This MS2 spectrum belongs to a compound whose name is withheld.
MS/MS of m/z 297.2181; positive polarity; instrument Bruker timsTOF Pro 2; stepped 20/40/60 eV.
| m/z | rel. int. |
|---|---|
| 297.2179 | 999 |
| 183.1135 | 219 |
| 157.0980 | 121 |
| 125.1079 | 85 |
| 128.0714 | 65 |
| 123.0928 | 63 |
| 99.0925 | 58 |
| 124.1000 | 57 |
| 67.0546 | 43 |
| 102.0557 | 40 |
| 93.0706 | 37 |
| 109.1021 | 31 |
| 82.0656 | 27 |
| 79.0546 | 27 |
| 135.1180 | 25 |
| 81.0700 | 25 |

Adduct [M+H]+ -> M = 297.2181 - 1.0073 = 296.2108 Da
Of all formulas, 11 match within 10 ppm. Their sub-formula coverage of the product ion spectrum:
C9H28N8OS +0.5 ppm, 43%
C16H28N2O3 +2.8 ppm, 100%
C14H25FN6 -5.6 ppm, 52%
C10H29N6O2P +6.3 ppm, 40%
Checked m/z 183.1135 again - fits C9H15N2O2+ under C16H28N2O3, nothing fits under C14H25FN6.
Highest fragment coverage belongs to C16H28N2O3, which deviates by +2.8 ppm and has RDBE 4.
Main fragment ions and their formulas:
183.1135 C9H15N2O2+, loss of C7H14O
157.0980 C7H13N2O2+, loss of C9H16O
128.0714 C6H10NO2+, loss of C10H19NO
125.1079 C7H13N2+, loss of C9H16O3
124.1000 C7H12N2+, loss of C9H17O3
123.0928 C7H11N2+, loss of C9H18O3
99.0925 C5H11N2+, loss of C11H18O3
Which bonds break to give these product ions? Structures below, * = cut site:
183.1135 *CC(*)CN1CCN(C(=O)CO)CC1
157.0980 *CN1CCN(C(=O)CO)CC1
128.0714 *CCN(CC*)C(=O)CO
99.0925 *CN1CCN(*)CC1
In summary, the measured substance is C1CN(C(=O)CO)CCN1CC1CCC2(CCCCC2)O1, of composition C16H28N2O3.
